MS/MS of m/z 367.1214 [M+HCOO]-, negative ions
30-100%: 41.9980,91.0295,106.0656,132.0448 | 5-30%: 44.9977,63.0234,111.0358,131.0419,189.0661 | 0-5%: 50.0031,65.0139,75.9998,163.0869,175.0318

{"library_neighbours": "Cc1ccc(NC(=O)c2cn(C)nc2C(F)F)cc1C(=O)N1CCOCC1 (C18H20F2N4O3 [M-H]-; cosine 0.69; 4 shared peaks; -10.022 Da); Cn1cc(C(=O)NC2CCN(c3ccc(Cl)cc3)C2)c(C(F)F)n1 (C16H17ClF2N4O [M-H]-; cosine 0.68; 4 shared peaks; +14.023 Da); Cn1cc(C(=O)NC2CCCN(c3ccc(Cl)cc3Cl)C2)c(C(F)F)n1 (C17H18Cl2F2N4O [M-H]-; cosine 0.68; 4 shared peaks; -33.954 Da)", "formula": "C15H16F2N4O2", "fragments": "132.0448 C8H6NO-; 131.0419 C5H5F2N2-; 106.0656 C7H8N-; 91.0295 C5H3N2-; 41.9980 CNO-", "rdbe": "9", "groups": "amide, benzene ring, pyrazole", "smiles": "CNC(=O)c1ccc(C)c(NC(=O)c2cn(C)nc2C(F)F)c1", "name": "3-(difluoromethyl)-1-methyl-N-[2-methyl-5-(methylcarbamoyl)phenyl]-1H-pyrazole-4-carboxamide", "instrument": "Orbitrap ID-X", "collision_energy": "NCE 60"}
